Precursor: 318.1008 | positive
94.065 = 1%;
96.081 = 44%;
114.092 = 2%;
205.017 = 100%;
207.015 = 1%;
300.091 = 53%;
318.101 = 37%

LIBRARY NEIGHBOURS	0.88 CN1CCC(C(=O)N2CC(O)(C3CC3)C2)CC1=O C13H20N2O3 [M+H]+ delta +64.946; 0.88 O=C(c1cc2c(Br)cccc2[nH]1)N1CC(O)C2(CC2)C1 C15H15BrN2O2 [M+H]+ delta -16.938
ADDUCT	[M+H]+
FORMULA	C16H16ClN3O2
SMILES	O=C(c1c[nH]nc1-c1cccc(Cl)c1)N1CC(O)C2(CC2)C1
INSTRUMENT	Bruker timsTOF Pro 2
COLLISION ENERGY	20 eV
CCS	174.1
